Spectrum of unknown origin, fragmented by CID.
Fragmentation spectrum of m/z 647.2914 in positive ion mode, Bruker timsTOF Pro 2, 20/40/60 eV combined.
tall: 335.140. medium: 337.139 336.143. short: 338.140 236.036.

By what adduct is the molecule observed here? [2M+Na]+
Mass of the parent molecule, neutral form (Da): 312.1508
Top-ranked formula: C15H24N2O3S
Double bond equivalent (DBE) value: 5
Enter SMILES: COc1ccccc1CCNS(=O)(=O)N1CCCCC1C
Compound: N-[2-(2-methoxyphenyl)ethyl]-2-methylpiperidine-1-sulfonamide
